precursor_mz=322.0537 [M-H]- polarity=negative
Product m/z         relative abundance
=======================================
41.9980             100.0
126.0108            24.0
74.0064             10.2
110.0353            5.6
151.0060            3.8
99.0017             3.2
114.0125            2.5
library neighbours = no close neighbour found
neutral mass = 323.0608
formula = C13H14ClN5OS
fragments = 110.0353 C4H4N3O-; 99.0017 C3H3N2S-; 41.9980 CNO-
smiles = Cc1nnc(N2CC(NC(=O)Nc3cccc(Cl)c3)C2)s1
instrument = Orbitrap ID-X
collision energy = 60% (normalized)
